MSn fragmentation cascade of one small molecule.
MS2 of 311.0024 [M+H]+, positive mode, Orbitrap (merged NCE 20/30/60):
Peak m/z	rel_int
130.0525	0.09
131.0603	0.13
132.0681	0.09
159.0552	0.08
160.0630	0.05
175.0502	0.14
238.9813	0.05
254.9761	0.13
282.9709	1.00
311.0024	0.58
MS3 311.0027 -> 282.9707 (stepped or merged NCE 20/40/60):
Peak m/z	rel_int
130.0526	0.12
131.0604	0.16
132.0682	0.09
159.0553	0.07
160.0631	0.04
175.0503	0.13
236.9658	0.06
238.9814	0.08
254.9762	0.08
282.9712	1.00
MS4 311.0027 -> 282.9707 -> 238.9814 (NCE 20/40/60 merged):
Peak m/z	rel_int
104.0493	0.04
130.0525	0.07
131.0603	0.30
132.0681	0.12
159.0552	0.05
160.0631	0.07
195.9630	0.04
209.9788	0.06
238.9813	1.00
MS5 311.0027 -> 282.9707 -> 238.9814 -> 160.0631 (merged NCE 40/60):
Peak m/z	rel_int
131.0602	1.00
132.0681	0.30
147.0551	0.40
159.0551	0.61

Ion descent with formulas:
C12H12BrN2O3+ -(C2H4)-> C10H8BrN2O3+ -(CO2)-> C9H8BrN2O+ -(Br)-> C9H8N2O+
Formula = C12H11BrN2O3
Name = Ethyl 4-bromo-6-methoxy-1,5-naphthyridine-3-carboxylate
Smiles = CCOC(=O)c1cnc2ccc(OC)nc2c1Br
